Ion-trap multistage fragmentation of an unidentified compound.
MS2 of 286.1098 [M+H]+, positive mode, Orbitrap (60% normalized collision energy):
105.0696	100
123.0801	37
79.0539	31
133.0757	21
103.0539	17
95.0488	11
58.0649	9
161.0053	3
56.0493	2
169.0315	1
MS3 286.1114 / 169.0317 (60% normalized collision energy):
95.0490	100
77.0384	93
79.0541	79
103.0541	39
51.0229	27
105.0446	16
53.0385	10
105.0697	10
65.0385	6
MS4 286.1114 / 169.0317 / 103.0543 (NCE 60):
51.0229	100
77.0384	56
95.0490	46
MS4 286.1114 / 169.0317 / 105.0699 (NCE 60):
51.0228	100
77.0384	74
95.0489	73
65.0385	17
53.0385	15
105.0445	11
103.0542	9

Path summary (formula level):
C13H20NO4S+, minus C5H11NO2 gives C8H9O2S+, minus H2O2S gives C8H7+
C13H20NO4S+, minus C5H11NO2 gives C8H9O2S+, minus O2S gives C8H9+
Question: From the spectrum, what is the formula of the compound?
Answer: C13H19NO4S
Question: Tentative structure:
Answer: C(C)N(CCC(=O)O)S(=O)(=O)c1ccc(C)c(C)c1
